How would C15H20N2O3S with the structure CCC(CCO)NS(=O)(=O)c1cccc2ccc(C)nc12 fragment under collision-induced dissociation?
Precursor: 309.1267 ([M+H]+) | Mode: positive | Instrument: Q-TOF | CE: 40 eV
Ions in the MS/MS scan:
|m/z|Abundance|
|---:|---:|
|115.054|234|
|142.066|1000|
|206.028|246|
|223.054|34|
CCS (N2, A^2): 166.9
